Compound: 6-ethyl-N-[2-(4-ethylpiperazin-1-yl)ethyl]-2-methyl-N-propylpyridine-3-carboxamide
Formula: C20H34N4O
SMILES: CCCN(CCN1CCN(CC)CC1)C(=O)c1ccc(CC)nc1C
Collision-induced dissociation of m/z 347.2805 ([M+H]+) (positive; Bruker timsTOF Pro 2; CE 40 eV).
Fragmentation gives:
120.0819:5[C8H10N+] 148.0771:21[C9H10NO+] 191.1190:52[C11H15N2O+] 233.1659:100[C14H21N2O+]
Collision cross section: 192.3
